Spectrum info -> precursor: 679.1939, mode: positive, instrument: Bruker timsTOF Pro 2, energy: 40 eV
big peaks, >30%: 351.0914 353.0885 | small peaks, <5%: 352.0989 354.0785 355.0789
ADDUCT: [2M+Na]+
NEUTRAL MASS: 328.1012
FORMULA: C15H21ClN2O2S
